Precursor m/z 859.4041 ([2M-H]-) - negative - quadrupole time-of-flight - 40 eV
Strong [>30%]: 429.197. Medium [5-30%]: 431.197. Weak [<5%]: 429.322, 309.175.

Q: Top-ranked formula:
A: C22H30N4O3S
Q: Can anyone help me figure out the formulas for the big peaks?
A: 429.197 C22H29N4O3S-
Q: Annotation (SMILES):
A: CCCCS(=O)(=O)N1CCC(C(=O)Nc2c3c(nn2-c2ccccc2)CCC3)CC1
